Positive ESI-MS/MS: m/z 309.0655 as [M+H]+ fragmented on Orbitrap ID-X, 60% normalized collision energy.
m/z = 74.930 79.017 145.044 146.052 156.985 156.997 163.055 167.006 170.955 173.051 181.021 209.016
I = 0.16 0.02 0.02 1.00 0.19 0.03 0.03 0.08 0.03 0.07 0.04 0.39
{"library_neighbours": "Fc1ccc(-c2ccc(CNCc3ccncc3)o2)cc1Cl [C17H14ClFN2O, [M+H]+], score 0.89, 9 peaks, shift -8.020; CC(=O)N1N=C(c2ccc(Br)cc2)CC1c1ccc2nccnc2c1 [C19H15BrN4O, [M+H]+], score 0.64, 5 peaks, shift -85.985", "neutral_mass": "308.0589", "candidate_formulas": "C10H6F2N8O2 (+0.1 ppm), C12H10ClFN6O (-2.1 ppm), C13H8N8S (-3.4 ppm), C9H19ClF2N2OS2 (-4.3 ppm), C9H10F2N4O6 (+4.5 ppm); 42 CHNOPSFCl formulas within 5 ppm", "formula": "C12H10ClFN6O", "fragments": "209.016 C11H7ClFO+, 181.021 C10H7ClF+, 167.006 C9H5ClF+, 146.052 C10H7F+", "groups": "benzene ring, furan, aryl fluoride, aryl chloride", "smiles": "Fc1ccc(-c2ccc(CNn3nnnc3N)o2)cc1Cl"}
